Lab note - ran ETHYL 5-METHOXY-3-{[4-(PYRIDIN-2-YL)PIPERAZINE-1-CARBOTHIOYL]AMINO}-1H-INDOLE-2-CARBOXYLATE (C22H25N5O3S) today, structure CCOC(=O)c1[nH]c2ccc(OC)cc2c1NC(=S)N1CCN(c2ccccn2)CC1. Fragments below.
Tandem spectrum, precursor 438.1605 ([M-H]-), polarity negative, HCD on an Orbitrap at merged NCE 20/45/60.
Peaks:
57.9751:15%(CNS-) 93.0452:10%(C5H5N2-) 119.0609:4%(C7H7N2-) 143.0244:3%
156.0321:8% 162.1028:5%(C9H12N3-) 186.9962:4% 188.0040:47%
203.0275:18%(C10H7N2OS-) 213.0120:4%(C11H5N2OS-) 214.0197:4% 230.9860:11%
257.0254:3% 260.0250:28% 272.0488:4%(C13H10N3O2S-) 275.0486:18%(C13H11N2O3S-)
345.1221:13% 377.0944:100% 392.1180:35%(C20H18N5O2S-) 438.1598:91%(C22H24N5O3S-)
